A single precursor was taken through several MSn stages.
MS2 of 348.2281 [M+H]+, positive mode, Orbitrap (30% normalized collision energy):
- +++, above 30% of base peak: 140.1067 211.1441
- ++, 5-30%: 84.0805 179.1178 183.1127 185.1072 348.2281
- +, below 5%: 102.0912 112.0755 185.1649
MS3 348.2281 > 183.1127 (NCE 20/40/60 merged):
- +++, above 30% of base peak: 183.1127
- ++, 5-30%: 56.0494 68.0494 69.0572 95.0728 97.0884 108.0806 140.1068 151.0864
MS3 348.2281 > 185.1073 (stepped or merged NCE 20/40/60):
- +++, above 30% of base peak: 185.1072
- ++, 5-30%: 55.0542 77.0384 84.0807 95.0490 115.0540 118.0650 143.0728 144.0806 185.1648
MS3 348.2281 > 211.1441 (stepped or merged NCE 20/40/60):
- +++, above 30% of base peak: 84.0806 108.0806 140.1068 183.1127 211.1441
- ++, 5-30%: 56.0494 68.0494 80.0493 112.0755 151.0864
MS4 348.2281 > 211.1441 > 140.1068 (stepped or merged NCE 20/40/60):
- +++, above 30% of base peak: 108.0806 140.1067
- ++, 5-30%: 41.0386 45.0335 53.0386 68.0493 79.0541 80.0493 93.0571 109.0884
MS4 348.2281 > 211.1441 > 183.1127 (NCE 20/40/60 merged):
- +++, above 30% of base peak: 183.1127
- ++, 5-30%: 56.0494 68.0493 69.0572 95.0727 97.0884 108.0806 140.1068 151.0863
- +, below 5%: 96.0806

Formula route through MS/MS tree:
C19H30N3O3+ -(C10H15NO)-> C9H15N2O2+
C19H30N3O3+ -(C7H17NO3)-> C12H13N2+
C19H30N3O3+ -(C8H11NO)-> C11H19N2O2+ -(C3H5NO)-> C8H14NO+
C19H30N3O3+ -(C8H11NO)-> C11H19N2O2+ -(C2H4)-> C9H15N2O2+
1. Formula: C19H29N3O3
2. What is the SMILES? CCOc1ccccc1NC(=O)N1CCC(N2CCC(OC)C2)CC1
